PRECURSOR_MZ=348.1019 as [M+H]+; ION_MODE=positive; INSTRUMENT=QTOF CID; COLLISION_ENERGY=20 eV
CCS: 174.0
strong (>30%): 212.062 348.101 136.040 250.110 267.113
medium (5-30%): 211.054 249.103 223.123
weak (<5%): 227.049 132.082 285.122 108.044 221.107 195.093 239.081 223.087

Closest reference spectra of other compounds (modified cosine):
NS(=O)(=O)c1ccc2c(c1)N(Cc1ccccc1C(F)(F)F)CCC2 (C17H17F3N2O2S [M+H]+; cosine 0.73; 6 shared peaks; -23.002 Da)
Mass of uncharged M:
347.0940
Deduce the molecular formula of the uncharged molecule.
C16H17N3O4S
Report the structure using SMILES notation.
NS(=O)(=O)c1ccc2c(c1)N(Cc1ccccc1[N+](=O)[O-])CCC2
